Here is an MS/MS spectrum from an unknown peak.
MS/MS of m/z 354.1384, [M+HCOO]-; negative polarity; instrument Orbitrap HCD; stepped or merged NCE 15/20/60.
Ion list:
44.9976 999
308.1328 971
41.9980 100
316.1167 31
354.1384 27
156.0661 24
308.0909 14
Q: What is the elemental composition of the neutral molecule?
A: C16H23NO3S
Q: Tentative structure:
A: O=C(NCC1(O)CCOCC1)C1(c2cccs2)CCCC1
